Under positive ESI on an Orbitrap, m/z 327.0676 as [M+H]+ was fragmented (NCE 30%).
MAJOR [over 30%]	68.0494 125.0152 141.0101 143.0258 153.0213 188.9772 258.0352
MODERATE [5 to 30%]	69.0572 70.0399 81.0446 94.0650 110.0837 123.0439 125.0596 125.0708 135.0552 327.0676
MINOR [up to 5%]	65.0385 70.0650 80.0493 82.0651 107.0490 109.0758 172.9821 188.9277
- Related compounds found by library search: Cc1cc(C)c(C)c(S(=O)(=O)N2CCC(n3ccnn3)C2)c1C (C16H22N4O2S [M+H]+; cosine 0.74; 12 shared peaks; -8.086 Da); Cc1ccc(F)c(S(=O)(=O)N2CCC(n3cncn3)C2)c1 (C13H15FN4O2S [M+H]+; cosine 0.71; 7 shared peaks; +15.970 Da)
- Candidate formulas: C13H15ClN4O2S (-0.3 ppm), C11H11FN6O3S (+1.8 ppm), C12H19ClO6S (+3.8 ppm); 50 CHNOPSFCl formulas within 5 ppm
- Molecular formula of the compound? C13H15ClN4O2S
- Give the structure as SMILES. Cc1ccc(Cl)cc1S(=O)(=O)N1CCC(n2ccnn2)C1
